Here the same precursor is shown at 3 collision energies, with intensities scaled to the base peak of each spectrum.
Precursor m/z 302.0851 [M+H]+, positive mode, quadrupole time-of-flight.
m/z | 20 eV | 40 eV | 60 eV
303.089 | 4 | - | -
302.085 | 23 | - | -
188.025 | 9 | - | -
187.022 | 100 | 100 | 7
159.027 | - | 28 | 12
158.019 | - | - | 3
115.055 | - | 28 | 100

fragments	187.022 C11H7OS+, 159.027 C10H7S+
formula	C16H15NO3S
smiles	O=C(O)C1CCN(C(=O)c2sccc2-c2ccccc2)C1
